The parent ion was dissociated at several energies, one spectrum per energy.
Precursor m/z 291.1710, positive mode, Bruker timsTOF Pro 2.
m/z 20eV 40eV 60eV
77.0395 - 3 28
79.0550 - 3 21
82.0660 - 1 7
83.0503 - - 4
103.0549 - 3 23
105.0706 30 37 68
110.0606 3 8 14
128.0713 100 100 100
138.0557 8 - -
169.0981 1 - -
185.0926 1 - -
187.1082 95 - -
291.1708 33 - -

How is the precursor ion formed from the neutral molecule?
[M+H]+
Which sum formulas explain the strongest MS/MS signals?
187.1082 C8H15N2O3+, 128.0713 C6H10NO2+, 110.0606 C6H8NO+, 105.0706 C8H9+, 103.0549 C8H7+, 79.0550 C6H7+, 77.0395 C6H5+
Neutral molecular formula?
C16H22N2O3
Which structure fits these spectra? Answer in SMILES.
CC(c1ccccc1)N(C)C(=O)CN1CCC(C(=O)O)C1
